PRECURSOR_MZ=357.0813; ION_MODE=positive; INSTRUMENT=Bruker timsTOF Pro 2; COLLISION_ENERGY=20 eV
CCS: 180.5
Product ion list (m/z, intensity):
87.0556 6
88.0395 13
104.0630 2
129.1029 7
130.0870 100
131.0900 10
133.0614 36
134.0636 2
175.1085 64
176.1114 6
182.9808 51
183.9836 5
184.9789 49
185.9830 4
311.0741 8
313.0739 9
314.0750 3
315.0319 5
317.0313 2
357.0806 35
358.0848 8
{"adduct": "[M+H]+", "formula": "C15H21BrN2O3", "fragments": "182.9808 C8H8Br+; 175.1085 C7H15N2O3+; 133.0614 C4H9N2O3+; 130.0870 C6H12NO2+; 88.0395 C3H6NO2+", "groups": "carboxylic acid; amide; tertiary amine; benzene ring; aryl bromide", "smiles": "CC(NC(=O)CN(CC(=O)O)C(C)C)c1ccc(Br)cc1"}
